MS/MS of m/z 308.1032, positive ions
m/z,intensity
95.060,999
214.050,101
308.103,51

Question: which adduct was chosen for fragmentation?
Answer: [M+H]+
Question: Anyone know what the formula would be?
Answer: C17H13N3O3
Question: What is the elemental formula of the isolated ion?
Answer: C17H14N3O3+
Question: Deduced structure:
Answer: O=C(Nc1ccccc1C(=O)Nc1ccncc1)c1ccco1
Question: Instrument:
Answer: Orbitrap ID-X
Question: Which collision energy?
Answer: NCE 15
